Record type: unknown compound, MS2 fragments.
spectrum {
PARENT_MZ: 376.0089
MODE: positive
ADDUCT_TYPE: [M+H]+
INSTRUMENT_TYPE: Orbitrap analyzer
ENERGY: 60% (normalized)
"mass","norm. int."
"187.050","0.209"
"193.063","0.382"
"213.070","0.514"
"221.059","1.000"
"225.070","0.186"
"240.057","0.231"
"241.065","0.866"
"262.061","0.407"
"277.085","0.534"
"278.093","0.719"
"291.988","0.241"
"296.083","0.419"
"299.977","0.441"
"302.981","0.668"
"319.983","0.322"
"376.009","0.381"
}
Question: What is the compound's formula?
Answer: C16H11BrFN3O2
Question: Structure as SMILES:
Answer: Fc1c(Br)cccc1Nc1ncnc2cc3c(cc12)OCCO3
